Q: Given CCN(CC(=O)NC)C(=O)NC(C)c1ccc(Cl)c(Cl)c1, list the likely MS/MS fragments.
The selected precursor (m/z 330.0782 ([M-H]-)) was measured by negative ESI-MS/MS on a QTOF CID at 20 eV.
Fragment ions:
major, >30%: 115.0879
moderate, 5-30%: 141.0670 213.9825 330.0802
minor, <5%: 112.0283 113.0721
